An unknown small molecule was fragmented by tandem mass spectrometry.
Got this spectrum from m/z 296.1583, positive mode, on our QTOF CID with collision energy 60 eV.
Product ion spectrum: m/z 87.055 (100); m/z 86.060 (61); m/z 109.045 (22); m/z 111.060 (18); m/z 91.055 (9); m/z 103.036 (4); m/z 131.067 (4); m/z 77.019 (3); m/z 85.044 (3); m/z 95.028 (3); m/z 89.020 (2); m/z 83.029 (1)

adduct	[M+H]+
precursor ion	C12H21F3N3O2+
formula	C12H20F3N3O2
rdbe	3
smiles	CC(=O)NCCNC(=O)NC(C1CCCC1)C(F)(F)F
name	N-(2-{[(1-cyclopentyl-2,2,2-trifluoroethyl)carbamoyl]amino}ethyl)acetamide
